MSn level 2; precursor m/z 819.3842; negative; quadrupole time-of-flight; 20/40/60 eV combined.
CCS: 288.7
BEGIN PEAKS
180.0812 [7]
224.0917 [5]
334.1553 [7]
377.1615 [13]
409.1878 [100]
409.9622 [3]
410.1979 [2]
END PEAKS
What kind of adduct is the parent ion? [2M-H]-
Write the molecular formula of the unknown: C22H26N4O4
Looking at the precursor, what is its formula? C44H51N8O8-
Top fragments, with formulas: 409.1878 C22H25N4O4-, 377.1615 C21H21N4O3-, 334.1553 C20H20N3O2-
Putative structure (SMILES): COC1(c2nc(C3CCOCC3)no2)CCN(C(=O)c2cc3ccccc3[nH]2)CC1
